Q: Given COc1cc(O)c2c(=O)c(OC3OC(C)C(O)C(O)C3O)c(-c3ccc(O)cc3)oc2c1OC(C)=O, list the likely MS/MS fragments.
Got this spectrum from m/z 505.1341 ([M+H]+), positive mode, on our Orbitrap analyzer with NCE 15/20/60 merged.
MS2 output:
dominant [over 30%]: m/z 302.0426 [C15H10O7+] 317.0661 [C16H13O7+] 359.0762 [C18H15O8+]
intermediate [5 to 30%]: m/z 71.0488 [C4H7O+] 85.0281 [C4H5O2+] 129.0543 [C6H9O3+]
minor [up to 5%]: m/z 57.0333 [C3H5O+] 147.0649 [C6H11O4+]
